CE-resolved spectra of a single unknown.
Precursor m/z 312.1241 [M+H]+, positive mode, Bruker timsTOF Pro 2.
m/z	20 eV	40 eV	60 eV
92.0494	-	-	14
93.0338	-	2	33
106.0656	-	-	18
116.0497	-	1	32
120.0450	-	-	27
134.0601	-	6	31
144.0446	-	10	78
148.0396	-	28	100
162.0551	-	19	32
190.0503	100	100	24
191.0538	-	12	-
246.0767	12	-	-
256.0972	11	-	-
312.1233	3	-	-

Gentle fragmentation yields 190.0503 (C10H8NO3+) as the main ion, while stronger fragmentation makes 148.0396 (C8H6NO2+) the main ion.
- Main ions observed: 256.0972 C15H14NO3+, 246.0767 C13H12NO4+, 190.0503 C10H8NO3+, 162.0551 C9H8NO2+, 148.0396 C8H6NO2+, 144.0446 C9H6NO+, 134.0601 C8H8NO+, 120.0450 C7H6NO+
- MolecularFormula: C18H17NO4
- Annotated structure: CCC(=O)Oc1cccc(N2C(=O)C3C4C=CC(C4)C3C2=O)c1
